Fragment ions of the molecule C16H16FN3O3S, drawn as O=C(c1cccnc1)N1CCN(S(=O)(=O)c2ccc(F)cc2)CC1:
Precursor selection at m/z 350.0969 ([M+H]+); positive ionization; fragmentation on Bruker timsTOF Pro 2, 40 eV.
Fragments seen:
mz <- c(78.035, 80.050, 85.077, 106.030, 108.045, 120.068, 134.048, 135.056, 148.064, 350.097)
intensity <- c(34, 2, 11, 100, 20, 3, 7, 5, 9, 3)
ann <- c(NA, NA, "C4H9N2+", NA, "C6H6NO+", "C7H8N2+", NA, "C7H7N2O+", NA, "C16H17FN3O3S+")
